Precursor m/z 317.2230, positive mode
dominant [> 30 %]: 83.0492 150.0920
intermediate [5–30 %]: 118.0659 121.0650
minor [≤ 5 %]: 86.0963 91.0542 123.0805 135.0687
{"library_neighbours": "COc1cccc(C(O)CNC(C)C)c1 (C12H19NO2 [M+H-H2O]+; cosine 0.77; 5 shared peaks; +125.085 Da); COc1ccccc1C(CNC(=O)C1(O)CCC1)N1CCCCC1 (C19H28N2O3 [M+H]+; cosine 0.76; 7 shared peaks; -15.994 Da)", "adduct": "[M+H]+", "formula": "C19H28N2O2", "precursor_ion": "C19H29N2O2+", "fragments": "150.0920 C9H12NO+; 118.0659 C8H8N+; 83.0492 C5H7O+", "smiles": "COc1ccc(C(CNC(=O)C2CC2C)N2CCCCC2)cc1", "name": "N-[2-(4-methoxyphenyl)-2-(piperidin-1-yl)ethyl]-2-methylcyclopropane-1-carboxamide", "instrument": "Bruker timsTOF Pro 2", "collision_energy": "40 eV", "ccs": "180.5"}
